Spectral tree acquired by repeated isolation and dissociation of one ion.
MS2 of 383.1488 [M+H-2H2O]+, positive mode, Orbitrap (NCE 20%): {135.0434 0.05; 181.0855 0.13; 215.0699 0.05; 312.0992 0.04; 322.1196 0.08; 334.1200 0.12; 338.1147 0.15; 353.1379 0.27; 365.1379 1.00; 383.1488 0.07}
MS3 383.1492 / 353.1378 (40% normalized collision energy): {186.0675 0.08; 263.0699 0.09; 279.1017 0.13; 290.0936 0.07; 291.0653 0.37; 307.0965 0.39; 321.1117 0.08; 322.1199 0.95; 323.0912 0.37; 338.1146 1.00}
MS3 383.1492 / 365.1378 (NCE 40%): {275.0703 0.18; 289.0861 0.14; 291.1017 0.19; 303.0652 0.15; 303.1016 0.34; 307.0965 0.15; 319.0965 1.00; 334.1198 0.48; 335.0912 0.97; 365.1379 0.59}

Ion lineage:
C22H23O6+, minus CH2O gives C21H21O5+
C22H23O6+, minus H2O gives C22H21O5+
- Composition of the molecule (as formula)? C22H26O8
- Please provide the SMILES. COc1cc(C2c3cc4c(cc3C(O)C(CO)C2CO)OCO4)cc(OC)c1OC
- What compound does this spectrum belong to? Picropodophyllol
